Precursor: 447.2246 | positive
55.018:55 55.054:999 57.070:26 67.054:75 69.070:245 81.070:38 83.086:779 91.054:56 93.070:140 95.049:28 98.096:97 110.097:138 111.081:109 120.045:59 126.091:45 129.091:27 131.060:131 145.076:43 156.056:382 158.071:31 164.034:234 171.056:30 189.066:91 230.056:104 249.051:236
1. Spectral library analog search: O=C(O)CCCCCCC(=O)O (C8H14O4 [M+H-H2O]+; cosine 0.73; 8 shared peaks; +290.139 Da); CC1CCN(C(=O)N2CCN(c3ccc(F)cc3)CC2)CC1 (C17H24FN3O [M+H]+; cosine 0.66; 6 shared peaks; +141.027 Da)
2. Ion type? [M+H]+
3. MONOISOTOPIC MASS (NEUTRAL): 446.2165
4. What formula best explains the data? C22H30N4O6
5. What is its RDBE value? 10
6. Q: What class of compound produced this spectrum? Benzene and substituted derivatives / Phenylcarbamic acid esters
7. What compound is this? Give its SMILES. CC(C)(C)OC(=O)Nc1ccc(-c2cc(C(=O)NCCCCCCC(=O)NO)no2)cc1
8. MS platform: Orbitrap ID-X
9. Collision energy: 60% (normalized)
